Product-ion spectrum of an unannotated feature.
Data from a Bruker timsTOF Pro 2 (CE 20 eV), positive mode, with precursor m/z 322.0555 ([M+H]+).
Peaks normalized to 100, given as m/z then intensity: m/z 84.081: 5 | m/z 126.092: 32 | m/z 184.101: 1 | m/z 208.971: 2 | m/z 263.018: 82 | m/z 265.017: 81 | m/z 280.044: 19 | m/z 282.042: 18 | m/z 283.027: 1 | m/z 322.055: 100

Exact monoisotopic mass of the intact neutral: 321.0477
Which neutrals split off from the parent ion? C2H2O (ketene) to 280.044
Marker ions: 84.081 = tetrahydropyridinium (piperidine type)
MolecularFormula: C14H16BrN3O
Note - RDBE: 8
functional_groups: amide; aniline nitrogen; nitrile; benzene ring; piperidine; aryl bromide
Annotated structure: Brc1ccc(N2CCCC(NC(C)=O)C2)c(C#N)c1
Identified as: N-[1-(4-bromo-2-cyanophenyl)piperidin-3-yl]acetamide
